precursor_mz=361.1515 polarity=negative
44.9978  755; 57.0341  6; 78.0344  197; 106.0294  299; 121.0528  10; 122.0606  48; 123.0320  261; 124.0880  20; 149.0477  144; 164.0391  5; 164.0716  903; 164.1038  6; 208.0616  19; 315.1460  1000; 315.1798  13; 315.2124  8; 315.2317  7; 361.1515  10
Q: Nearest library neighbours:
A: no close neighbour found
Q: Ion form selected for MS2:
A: [M+HCOO]-
Q: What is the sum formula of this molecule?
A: C16H20N4O3
Q: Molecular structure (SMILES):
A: CCc1nn(C)cc1NC(=O)Nc1ccc2c(c1)OC(C)(C)O2
Q: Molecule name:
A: 1-(2,2-dimethyl-1,3-dioxaindan-5-yl)-3-(3-ethyl-1-methyl-1H-pyrazol-4-yl)urea
Q: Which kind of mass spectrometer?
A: Orbitrap ID-X
Q: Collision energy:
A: stepped or merged NCE 15/20/60
